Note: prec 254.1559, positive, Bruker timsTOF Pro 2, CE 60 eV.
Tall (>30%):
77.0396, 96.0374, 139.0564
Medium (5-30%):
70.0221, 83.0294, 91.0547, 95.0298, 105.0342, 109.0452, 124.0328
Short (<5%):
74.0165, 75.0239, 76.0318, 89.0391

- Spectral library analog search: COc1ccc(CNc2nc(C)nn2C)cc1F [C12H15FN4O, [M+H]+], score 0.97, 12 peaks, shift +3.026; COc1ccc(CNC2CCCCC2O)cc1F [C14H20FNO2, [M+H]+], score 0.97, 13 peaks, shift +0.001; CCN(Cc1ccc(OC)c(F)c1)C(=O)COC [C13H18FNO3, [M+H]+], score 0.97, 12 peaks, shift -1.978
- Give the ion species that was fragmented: [M+H]+
- Formula: C14H20FNO2
- Write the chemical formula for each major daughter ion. 139.0564 C8H8FO+; 124.0328 C7H5FO+; 109.0452 C7H6F+; 96.0374 C6H5F+; 91.0547 C7H7+
- Assigned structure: COc1ccc(CNC(C)C2CCCO2)cc1F
